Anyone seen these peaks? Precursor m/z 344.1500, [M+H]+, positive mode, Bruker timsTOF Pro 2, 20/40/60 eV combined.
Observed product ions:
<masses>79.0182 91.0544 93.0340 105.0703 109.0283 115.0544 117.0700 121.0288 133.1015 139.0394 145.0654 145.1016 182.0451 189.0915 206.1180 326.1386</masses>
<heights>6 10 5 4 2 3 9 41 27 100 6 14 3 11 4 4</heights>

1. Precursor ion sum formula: C19H22NO5+
2. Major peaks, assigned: 189.0915 C12H13O2+; 145.1016 C11H13+; 145.0654 C10H9O+; 139.0394 C7H7O3+; 133.1015 C10H13+; 121.0288 C7H5O2+; 117.0700 C9H9+; 91.0544 C7H7+
3. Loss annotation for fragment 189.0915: C7H9NO3
4. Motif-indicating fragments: 91.0544 = benzyl/tropylium
5. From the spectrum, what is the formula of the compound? C19H21NO5
6. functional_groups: carboxylic acid; amide; benzene ring; furan
7. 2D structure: C1CCOC(c2ccccc2)C1C(=O)NCc1cc(C(=O)O)c(C)o1
